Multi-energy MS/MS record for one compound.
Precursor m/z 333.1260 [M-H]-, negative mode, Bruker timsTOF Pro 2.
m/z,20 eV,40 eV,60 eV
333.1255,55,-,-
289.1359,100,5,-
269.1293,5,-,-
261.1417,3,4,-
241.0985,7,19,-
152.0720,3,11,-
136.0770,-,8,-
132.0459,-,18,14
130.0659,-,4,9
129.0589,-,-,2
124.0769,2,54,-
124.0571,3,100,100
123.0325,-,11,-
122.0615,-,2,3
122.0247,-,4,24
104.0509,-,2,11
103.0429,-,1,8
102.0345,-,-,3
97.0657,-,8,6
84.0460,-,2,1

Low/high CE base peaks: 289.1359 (C16H18FN2O2-) / 124.0571 (C7H7FN-).
{"fragments": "289.1359 C16H18FN2O2-, 241.0985 C14H13N2O2-, 152.0720 C8H10NO2-, 132.0459 C8H6NO-, 124.0769 C7H10NO-, 124.0571 C7H7FN-, 123.0325 C6H5NO2-, 122.0247 C6H4NO2-", "formula": "C17H19FN2O4", "smiles": "Cc1ccc(F)c(N2CCCC(NC(=O)C3(C(=O)O)CC3)C2=O)c1"}
